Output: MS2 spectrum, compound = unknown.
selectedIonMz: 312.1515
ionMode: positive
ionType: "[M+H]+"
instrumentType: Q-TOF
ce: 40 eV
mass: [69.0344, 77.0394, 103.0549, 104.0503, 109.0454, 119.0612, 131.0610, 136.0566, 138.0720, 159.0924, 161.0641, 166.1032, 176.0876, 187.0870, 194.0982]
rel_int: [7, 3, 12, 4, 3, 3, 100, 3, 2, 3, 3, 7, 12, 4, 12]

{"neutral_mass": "311.1434", "precursor_ion": "C18H19FN3O+", "fragments": "194.0982 C11H13FNO+; 187.0870 C11H11N2O+; 176.0876 C11H11FN+; 166.1032 C10H13FN+; 161.0641 C10H8FN+; 109.0454 C7H6F+; 69.0344 C4H5O+", "diagnostic_ions": "109.0454 = fluorobenzyl", "formula": "C18H18FN3O", "rdbe": "11", "groups": "amide, benzene ring, pyrazole, aryl fluoride", "smiles": "Cc1ccc(F)cc1NC(=O)C(C)Cn1ncc2ccccc21", "name": "N-(5-fluoro-2-methylphenyl)-3-(1H-indazol-1-yl)-2-methylpropanamide"}
